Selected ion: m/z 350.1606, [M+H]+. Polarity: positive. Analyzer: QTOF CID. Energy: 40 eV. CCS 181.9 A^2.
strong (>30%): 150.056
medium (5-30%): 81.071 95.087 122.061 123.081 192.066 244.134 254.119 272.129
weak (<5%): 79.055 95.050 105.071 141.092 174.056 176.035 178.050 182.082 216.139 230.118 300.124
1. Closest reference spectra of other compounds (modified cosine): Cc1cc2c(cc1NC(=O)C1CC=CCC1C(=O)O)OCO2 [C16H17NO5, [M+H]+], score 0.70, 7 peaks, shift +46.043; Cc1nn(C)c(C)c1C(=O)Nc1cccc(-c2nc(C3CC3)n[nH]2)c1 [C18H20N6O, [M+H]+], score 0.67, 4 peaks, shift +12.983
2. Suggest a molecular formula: C18H23NO6
3. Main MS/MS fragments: 272.129 C16H18NO3+, 150.056 C8H8NO2+, 122.061 C7H8NO+, 95.087 C7H11+, 81.071 C6H9+
4. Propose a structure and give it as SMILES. COC(=O)c1cc(OC)ccc1NC(=O)CC1(C(=O)O)CCCCC1
